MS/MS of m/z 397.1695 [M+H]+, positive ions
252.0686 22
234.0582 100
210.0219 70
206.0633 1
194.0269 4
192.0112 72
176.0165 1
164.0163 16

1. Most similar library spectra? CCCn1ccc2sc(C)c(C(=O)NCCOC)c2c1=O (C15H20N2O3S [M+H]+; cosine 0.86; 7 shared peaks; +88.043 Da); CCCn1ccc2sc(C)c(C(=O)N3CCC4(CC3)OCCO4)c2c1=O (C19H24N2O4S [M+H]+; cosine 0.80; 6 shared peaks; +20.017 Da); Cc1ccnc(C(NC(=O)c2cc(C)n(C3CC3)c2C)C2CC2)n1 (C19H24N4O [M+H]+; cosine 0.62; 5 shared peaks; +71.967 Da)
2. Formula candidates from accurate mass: C21H24N4O2S (+0.6 ppm), C17H29FO7S (+1.1 ppm), C18H22F2N4O4 (+3.3 ppm); 62 CHNOPSFCl formulas within 5 ppm
3. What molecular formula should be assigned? C21H24N4O2S
4. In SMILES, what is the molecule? CCCn1ccc2sc(C)c(C(=O)N3CCN(c4ccccn4)CC3)c2c1=O
5. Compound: 2-METHYL-5-PROPYL-3-[4-(PYRIDIN-2-YL)PIPERAZINE-1-CARBONYL]-4H,5H-THIENO[3,2-C]PYRIDIN-4-ONE
6. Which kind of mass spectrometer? Orbitrap ID-X
7. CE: NCE 60%
